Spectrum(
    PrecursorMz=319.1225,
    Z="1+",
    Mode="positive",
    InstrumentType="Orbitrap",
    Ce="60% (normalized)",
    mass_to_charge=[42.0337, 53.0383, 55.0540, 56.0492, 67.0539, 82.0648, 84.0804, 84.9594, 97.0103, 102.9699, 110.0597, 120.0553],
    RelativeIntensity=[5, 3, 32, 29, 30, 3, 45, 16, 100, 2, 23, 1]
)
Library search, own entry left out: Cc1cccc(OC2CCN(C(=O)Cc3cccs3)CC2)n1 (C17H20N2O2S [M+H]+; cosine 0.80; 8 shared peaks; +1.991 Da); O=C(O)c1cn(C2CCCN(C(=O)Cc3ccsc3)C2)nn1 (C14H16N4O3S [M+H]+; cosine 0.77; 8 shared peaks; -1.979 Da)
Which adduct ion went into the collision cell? [M+H]+
Proposed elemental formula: C15H18N4O2S
Which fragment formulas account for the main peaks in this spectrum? 97.0103 C5H5S+; 84.0804 C5H10N+; 55.0540 C4H7+
Which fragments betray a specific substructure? 84.0804 = tetrahydropyridinium (piperidine type)
RDBE: 9
In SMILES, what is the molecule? O=C(NCc1cccs1)N1CCC(Oc2cnccn2)CC1
